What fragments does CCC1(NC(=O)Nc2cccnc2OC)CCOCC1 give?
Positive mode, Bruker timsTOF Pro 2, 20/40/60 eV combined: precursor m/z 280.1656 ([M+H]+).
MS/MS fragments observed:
110.0480 ... 100.0 C5H6N2O+,
151.0506 ... 77.8 C7H7N2O2+,
125.0713 ... 68.1 C6H9N2O+,
136.0271 ... 29.4 C6H4N2O2+,
168.0769 ... 28.9 C7H10N3O2+,
280.1658 ... 17.7 C14H22N3O3+,
82.0531 ... 17.7 C4H6N2+,
92.0373 ... 5.7 C5H4N2+,
123.0559 ... 4.1 C6H7N2O+
Collision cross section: 174.2
